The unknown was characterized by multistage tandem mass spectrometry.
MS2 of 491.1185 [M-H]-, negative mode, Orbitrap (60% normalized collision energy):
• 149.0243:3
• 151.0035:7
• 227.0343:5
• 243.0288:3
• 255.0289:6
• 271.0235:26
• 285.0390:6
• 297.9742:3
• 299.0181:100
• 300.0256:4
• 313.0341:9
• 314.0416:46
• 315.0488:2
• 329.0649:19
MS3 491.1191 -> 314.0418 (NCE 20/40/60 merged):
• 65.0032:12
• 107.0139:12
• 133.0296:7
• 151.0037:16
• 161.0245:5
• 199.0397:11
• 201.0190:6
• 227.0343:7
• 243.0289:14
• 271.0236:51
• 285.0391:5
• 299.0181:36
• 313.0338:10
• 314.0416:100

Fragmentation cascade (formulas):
C23H23O12- -(C7H13O5)-> C16H10O7-
- Anyone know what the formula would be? C23H24O12
- Ontology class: Phenylpropanoids and polyketides > Flavonoids > Flavonoid glycosides
- Biosynthetic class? Shikimates and Phenylpropanoids > Flavonoids > Flavones
- Any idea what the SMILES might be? COc1cc(-c2cc(=O)c3c(OC4OC(CO)C(O)C(O)C4O)cc(O)cc3o2)cc(OC)c1O
- Proper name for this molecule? Tricin 5-glucoside
- Which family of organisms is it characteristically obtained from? Poaceae
